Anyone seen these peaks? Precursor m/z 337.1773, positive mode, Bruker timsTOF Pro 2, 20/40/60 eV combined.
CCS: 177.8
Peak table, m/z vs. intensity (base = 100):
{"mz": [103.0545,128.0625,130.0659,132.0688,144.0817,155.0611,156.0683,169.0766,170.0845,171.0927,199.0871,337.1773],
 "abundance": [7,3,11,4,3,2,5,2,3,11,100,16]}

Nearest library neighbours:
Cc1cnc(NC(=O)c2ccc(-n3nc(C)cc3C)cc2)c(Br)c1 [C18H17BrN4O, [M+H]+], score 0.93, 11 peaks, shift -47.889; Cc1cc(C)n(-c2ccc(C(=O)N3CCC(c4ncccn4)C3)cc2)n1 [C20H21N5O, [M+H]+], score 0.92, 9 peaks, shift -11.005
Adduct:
[M+H]+
Formulas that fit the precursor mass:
C18H20N6O (+0.5 ppm), C17H30ClFOS (+3.1 ppm), C17H33ClS2 (-3.6 ppm); 41 CHNOPSFCl formulas within 10 ppm
From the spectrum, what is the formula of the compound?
C18H20N6O
Major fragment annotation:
199.0871 C12H11N2O+, 171.0927 C11H11N2+, 130.0659 C9H8N+
Annotated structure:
Cc1cc(C)n(-c2ccc(C(=O)N3CCCC3c3nc[nH]n3)cc2)n1
Compound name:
3-[(2R)-1-[4-(3,5-dimethyl-1H-pyrazol-1-yl)benzoyl]pyrrolidin-2-yl]-1H-1,2,4-triazole
